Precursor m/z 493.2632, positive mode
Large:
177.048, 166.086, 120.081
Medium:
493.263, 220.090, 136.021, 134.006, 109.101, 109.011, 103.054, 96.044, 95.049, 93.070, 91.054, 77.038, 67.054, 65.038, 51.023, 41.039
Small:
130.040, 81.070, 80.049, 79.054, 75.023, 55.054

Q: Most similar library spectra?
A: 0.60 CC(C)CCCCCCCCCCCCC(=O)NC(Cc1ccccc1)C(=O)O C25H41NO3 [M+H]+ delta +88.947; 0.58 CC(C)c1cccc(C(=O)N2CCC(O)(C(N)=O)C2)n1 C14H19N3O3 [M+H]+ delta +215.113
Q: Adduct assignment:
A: [M+H]+
Q: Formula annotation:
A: C28H36N4O2S
Q: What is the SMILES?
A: C1(CN2C(=O)C3C4CCC(C4)C3C2=O)CCCCC1CN1CCN(c2nsc3ccccc23)CC1
Q: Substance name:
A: Lurasidone
Q: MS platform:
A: Orbitrap ID-X, MSn scans merged into one pseudo-MS2
Q: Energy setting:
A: stepped or merged NCE 20/40/60
